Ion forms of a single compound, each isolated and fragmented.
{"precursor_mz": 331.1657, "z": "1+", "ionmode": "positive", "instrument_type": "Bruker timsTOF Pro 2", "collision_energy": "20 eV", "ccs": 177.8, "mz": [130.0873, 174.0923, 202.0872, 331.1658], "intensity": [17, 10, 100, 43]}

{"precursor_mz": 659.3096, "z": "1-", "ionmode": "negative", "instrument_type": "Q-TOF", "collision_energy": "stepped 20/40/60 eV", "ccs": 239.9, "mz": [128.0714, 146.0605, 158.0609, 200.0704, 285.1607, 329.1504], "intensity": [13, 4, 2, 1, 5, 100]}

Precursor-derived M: 330.1584 from 331.1657 as [M+H]+, 330.1584 from 659.3096 as [2M-H]-.
1. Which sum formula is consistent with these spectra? C18H22N2O4
2. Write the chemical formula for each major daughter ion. from the [M+H]+ precursor, 202.0872 C12H12NO2+, 174.0923 C11H12NO+, 130.0873 C6H12NO2+
3. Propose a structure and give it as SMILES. CC1(C(=O)O)CCN(C(=O)CCC2Cc3ccccc3NC2=O)C1
